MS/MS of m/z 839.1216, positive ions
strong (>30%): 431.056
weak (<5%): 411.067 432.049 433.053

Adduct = [2M+Na]+
Formula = C19H18Cl2N2O4
Instrument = Bruker timsTOF Pro 2
Collision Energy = 20 eV
Ccs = 263.9
